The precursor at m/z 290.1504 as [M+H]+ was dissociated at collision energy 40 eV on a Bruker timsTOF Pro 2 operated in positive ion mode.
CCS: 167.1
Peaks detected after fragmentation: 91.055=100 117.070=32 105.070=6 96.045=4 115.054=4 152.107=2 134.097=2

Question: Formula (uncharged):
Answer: C15H19N3O3
Question: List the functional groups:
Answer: alcohol; urea; benzene ring
Question: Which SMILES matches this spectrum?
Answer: Cc1cc(CNC(=O)NC(CO)Cc2ccccc2)on1
